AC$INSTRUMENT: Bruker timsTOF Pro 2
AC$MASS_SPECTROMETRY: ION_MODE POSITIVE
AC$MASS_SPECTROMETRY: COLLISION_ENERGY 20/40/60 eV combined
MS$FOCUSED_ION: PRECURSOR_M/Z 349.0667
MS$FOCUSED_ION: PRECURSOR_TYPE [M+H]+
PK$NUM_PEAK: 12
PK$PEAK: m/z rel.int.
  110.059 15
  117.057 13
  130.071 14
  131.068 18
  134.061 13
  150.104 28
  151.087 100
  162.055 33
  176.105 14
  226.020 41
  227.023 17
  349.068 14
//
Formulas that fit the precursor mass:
C15H12N2O8 (+0.2 ppm), C13H14F2N2O5S (+0.8 ppm), C9H19ClFN4O3PS (+1.8 ppm), C9H14ClN8O3P (-6.0 ppm), C19H7F3N4 (-8.2 ppm); 129 CHNOPSFCl formulas within 10 ppm
Which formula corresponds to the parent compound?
C13H14F2N2O5S
Degrees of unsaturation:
7
Give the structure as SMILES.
O=S(=O)(c1ccc(N2CCOC2=O)cc1)N1CC(OC(F)F)C1
